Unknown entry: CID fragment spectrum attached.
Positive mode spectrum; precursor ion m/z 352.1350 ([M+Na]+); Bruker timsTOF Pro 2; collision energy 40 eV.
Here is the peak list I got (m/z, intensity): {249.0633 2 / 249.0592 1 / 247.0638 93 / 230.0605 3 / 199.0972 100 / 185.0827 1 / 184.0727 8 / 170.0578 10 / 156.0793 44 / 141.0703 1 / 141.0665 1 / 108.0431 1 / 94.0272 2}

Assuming [M+Na]+, subtracting the adduct gives 352.1350 - 22.9892 = 329.1458 Da for the neutral.
Mass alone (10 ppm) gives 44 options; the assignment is C19H23NO2S, error +2.5 ppm, RDBE 9.
Assigned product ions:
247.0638 C11H14NNaO2S+, loss of C8H9
199.0972 C11H14NNaO+, loss of C8H9OS
184.0727 C10H11NNaO+, loss of C9H12OS
170.0578 C9H9NNaO+, loss of C10H14OS
156.0793 C9H11NNa+, loss of C10H12O2S
Spectrum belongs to N-[2-(2-methylphenyl)ethyl]-2-[(4-methylphenyl)methanesulfinyl]acetamide (C19H23NO2S); structure given as Cc1ccc(CS(=O)CC(=O)NCCc2ccccc2C)cc1.
